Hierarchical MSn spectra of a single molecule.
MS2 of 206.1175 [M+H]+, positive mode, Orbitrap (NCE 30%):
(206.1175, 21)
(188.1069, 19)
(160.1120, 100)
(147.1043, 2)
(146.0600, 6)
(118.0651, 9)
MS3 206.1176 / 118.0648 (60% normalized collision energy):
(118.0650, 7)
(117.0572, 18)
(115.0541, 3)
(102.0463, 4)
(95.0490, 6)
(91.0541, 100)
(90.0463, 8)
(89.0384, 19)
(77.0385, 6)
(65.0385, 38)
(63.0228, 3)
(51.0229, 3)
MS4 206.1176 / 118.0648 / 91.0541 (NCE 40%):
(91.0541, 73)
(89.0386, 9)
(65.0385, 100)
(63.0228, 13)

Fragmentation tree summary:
C12H16NO2+, minus C4H8O2 gives C8H8N+, minus CHN gives C7H7+
Formula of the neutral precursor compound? C12H15NO2
Can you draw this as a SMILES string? O=C(O)Cc1ccccc1N1CCCC1
